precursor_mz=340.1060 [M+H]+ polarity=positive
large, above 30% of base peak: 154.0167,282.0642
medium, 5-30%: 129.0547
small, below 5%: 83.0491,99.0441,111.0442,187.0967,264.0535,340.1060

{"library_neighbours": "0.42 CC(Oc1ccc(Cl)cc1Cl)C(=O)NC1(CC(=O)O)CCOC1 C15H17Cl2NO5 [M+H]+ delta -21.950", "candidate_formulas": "C15H18ClN3O4 (+0.4 ppm), C13H20ClF2N3OS (+1.1 ppm), C10H21ClF3N3O2S (-2.3 ppm), C9H19F2NO10 (+3.0 ppm), C13H17N5O4S (-4.1 ppm); 37 CHNOPSFCl formulas within 5 ppm", "formula": "C15H18ClN3O4", "smiles": "n1cnc(Cl)c2ccn(C3OC(CO)C4(C)OC(C)(C)OC34)c12", "instrument": "Orbitrap ID-X", "collision_energy": "NCE 20%"}
